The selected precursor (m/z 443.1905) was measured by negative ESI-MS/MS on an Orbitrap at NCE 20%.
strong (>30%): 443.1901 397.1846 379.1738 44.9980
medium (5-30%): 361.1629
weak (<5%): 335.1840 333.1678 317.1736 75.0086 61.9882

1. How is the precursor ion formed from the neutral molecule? [M+HCOO]-
2. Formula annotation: C20H30O8
3. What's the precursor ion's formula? C21H31O10-
4. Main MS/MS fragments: 397.1846 C20H29O8-, 379.1738 C20H27O7-, 361.1629 C20H25O6-, 44.9980 CHO2-
5. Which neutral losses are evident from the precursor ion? CH2O2 (formic acid from the adduct) to 397.1846
6. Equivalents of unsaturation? 6
7. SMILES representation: OC12C(O)C(=O)OC3CC4=C(C)CC(O)C(O)C4(C)C(C(O)C(O)C1C)C32C
